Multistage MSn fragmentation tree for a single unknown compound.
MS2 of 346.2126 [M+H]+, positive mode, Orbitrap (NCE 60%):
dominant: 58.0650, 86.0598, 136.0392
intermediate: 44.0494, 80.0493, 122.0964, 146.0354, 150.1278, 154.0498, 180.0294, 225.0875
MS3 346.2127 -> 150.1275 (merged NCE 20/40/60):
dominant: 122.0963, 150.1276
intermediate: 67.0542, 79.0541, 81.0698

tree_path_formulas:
C19H28N3O3+ -(C9H12N2O3)-> C10H16N+
1. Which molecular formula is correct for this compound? C19H27N3O3
2. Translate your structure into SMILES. CN(C)C(=O)Cn1cccc(C(=O)N2CCCC(C3CCC3)C2)c1=O
